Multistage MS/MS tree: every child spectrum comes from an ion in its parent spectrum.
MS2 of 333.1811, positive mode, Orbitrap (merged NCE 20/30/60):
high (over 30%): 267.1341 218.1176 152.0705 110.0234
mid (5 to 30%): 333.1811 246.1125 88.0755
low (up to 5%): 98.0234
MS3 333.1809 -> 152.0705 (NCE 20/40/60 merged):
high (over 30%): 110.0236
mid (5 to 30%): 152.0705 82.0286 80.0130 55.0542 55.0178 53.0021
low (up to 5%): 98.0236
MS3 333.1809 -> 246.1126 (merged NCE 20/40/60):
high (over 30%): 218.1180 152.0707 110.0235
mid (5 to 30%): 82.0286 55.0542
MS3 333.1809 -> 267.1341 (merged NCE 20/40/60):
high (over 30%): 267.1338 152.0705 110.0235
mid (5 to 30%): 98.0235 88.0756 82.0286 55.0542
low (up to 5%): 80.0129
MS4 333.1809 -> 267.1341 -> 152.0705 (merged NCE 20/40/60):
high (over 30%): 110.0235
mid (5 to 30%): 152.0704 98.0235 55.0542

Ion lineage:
C18H25N2O4+ -(C10H15NO2)-> C8H10NO2+
C18H25N2O4+ -(C4H9NO)-> C14H16NO3+
C18H25N2O4+ -(C5H6)-> C13H19N2O4+ -(C5H9NO2)-> C8H10NO2+
{"adduct": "[M+H]+", "formula": "C18H24N2O4", "smiles": "CCCC(C(=O)N1CCOCC1)N1C(=O)C2C3C=CC(C3)C2C1=O"}
